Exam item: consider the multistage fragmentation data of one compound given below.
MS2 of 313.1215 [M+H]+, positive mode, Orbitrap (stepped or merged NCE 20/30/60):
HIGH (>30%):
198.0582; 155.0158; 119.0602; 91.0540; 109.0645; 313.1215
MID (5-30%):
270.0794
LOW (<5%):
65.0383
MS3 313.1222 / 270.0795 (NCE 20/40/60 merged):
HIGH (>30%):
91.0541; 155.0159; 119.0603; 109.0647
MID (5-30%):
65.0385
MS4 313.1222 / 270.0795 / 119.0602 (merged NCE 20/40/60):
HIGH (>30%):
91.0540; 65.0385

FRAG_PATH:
C14H21N2O4S+, minus C2H5N gives C12H16NO4S+
{"formula": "C14H20N2O4S", "smiles": "C1CN(C(=O)CN(C)S(=O)(=O)c2ccc(C)cc2)CCO1"}
